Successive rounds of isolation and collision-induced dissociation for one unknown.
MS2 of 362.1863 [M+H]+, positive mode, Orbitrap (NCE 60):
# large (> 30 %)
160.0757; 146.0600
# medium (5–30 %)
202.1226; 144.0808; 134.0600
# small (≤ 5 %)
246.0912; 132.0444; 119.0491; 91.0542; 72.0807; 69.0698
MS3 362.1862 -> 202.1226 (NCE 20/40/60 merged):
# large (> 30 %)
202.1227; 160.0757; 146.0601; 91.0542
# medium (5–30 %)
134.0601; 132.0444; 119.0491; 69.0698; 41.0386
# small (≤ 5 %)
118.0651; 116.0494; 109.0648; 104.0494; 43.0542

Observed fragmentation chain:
C22H24N3O2+ -(C9H8N2O)-> C13H16NO+
Top-ranked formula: C22H23N3O2. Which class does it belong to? Organic acids and derivatives > Carboxylic acids and derivatives > Amino acids, peptides, and analogues. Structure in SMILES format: CC(C)CC(C(=O)Nc1cccc2[nH]ccc12)N1Cc2ccccc2C1=O.
